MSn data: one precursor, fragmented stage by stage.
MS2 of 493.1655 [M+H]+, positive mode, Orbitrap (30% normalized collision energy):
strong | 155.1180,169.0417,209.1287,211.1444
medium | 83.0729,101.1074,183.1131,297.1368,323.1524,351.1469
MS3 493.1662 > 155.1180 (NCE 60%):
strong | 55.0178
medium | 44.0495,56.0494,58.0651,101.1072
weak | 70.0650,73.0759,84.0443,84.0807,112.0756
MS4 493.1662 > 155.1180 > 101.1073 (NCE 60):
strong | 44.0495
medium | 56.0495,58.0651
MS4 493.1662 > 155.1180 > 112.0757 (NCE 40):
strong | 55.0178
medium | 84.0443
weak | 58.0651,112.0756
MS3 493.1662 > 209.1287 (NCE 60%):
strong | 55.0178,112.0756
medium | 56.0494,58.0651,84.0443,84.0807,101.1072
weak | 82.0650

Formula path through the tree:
C25H31Cl2N2O4+ -(C17H16Cl2O3)-> C8H15N2O+ -(C3H2O)-> C5H13N2+
C25H31Cl2N2O4+ -(C17H16Cl2O3)-> C8H15N2O+ -(C2H5N)-> C6H10NO+
C25H31Cl2N2O4+ -(C14H14Cl2O2)-> C11H17N2O2+
FORMULA	C25H30Cl2N2O4
NAME	1,4-bis[2-(4-chloro-2-methylphenoxy)propanoyl]-1,4-diazepane
SMILES	Cc1cc(Cl)ccc1OC(C)C(=O)N1CCCN(C(=O)C(C)Oc2ccc(Cl)cc2C)CC1
